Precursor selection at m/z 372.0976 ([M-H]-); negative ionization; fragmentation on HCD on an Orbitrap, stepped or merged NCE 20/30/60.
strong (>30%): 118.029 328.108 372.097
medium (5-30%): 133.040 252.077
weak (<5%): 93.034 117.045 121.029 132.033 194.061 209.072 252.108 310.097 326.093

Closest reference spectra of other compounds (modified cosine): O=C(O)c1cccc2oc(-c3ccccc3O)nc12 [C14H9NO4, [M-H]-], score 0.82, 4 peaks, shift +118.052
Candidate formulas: C16H24ClN3OS2 (-0.1 ppm), C14H25Cl2NO6 (-2.7 ppm), C10H21Cl2F4N5O (-2.8 ppm), C21H15N3O4 (-3.7 ppm); 60 CHNOPSFCl formulas within 5 ppm
Formula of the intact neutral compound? C21H15N3O4
Superclass/class: Organoheterocyclic compounds > Azoles > Triazoles
Identify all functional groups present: carboxylic acid, phenol, benzene ring
Canonical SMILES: Oc1ccccc1-c1nc(-c2ccccc2O)n(-c2ccc(C(=O)O)cc2)n1
What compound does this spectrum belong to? Deferasirox
